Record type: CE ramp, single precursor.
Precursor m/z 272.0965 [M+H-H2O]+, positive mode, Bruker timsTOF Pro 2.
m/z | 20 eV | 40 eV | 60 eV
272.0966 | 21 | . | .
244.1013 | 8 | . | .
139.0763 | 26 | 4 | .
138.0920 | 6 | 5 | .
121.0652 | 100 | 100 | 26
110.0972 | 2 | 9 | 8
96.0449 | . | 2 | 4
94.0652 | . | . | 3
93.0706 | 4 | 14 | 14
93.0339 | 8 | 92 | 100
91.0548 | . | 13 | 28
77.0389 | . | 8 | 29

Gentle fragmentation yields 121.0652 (C8H9O+) as the main ion, while stronger fragmentation makes 93.0339 (C6H5O+) the main ion.
{"fragments": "139.0763 C8H11O2+; 121.0652 C8H9O+; 93.0706 C7H9+; 93.0339 C6H5O+; 91.0548 C7H7+; 77.0389 C6H5+", "formula": "C12H19NO5S", "smiles": "O=S(C)(=O)C(C)C(=O)NC1C2CCC(C2)C1C(=O)O"}
